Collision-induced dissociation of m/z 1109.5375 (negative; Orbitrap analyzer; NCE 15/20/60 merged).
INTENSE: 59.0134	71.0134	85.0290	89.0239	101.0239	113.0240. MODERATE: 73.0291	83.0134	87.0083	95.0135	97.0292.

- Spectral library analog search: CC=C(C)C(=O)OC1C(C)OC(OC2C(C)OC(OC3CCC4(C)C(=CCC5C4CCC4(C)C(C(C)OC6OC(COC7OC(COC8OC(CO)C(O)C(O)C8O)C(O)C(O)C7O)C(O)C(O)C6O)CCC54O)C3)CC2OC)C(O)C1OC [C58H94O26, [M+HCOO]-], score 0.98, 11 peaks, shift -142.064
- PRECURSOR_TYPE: [M+HCOO]-
- Neutral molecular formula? C51H84O23
- Do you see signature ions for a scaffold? 113.0240 = hexuronic-acid or hexose ring fragment, 59.0134 = acetate or sugar cross-ring ion
- Based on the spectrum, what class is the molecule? Lipids and lipid-like molecules > Steroids and steroid derivatives > Steroidal glycosides
- Substructure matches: alcohol; glycoside; steroid-type tetracycle
- Which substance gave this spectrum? Protodeltonin
- What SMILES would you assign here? CC(CCC1(O)OC2CC3C4CC=C5CC(OC6OC(CO)C(OC7OC(CO)C(O)C(O)C7O)C(O)C6OC6OC(C)C(O)C(O)C6O)CCC5(C)C4CCC3(C)C2C1C)COC1OC(CO)C(O)C(O)C1O
- Which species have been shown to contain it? Balanites aegyptiaca, Trigonella foenum-graecum and 6 more
